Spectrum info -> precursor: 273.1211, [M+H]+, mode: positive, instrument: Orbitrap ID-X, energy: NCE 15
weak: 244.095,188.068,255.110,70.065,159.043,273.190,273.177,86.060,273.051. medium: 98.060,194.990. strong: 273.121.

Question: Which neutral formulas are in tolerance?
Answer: C13H15F3N2O (+0.6 ppm), C11H12N8O (+1.5 ppm), C15H19ClF2 (-1.9 ppm), C11H20N4S2 (+3.3 ppm); 13 CHNOPSFCl formulas within 5 ppm
Question: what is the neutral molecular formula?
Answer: C13H15F3N2O
Question: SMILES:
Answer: O=C(NCc1cccc(C(F)(F)F)c1)C1CCNC1
